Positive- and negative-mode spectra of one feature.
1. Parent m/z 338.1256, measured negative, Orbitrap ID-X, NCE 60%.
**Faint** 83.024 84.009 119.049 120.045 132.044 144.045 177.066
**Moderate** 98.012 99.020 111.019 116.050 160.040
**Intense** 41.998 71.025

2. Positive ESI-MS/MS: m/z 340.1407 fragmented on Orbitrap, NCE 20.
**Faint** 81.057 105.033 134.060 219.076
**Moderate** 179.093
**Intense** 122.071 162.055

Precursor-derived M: 339.1329 from 338.1256 as [M-H]-; 339.1334 from 340.1407 as [M+H]+.
What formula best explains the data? C17H17N5O3
Give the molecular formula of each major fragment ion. from the [M+H]+ precursor, 179.093 C8H11N4O+, 162.055 C9H8NO2+, 122.071 C6H8N3+
Inferred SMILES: c1(-c2noc(CNC(=O)CNC(=O)c3ccccc3)n2)cccn1C
